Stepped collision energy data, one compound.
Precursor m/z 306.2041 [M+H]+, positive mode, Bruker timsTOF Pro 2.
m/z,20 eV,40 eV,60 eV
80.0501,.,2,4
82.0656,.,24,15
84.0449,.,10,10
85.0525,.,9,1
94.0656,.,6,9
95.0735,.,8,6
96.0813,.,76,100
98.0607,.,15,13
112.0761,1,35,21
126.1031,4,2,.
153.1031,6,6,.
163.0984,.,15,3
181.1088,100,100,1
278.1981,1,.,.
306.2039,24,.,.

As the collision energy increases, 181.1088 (C8H13N4O+) gives way to 96.0813 (C6H10N+) as the dominant ion.
1. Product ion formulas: 181.1088 C8H13N4O+; 163.0984 C8H11N4+; 112.0761 C6H10NO+; 98.0607 C5H8NO+; 96.0813 C6H10N+; 82.0656 C5H8N+
2. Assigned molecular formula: C14H23N7O
3. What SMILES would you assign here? CC(C)Cn1ncnc1CN1CCC(O)(Cn2ccnn2)C1
